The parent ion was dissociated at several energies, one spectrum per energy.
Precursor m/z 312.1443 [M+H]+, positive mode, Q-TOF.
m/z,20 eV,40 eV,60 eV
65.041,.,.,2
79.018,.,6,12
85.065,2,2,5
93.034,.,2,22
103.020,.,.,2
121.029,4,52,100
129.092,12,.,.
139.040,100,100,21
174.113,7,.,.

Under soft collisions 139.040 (C7H7O3+) leads; under hard collisions 121.029 (C7H5O2+) leads.
Can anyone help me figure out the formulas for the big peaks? 139.040 C7H7O3+, 129.092 C7H13O2+, 121.029 C7H5O2+, 93.034 C6H5O+, 79.018 C5H3O+
Which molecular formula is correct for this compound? C15H21NO6
Proposed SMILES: Cc1oc(CNC(=O)C(C)OCC2CCCO2)cc1C(=O)O
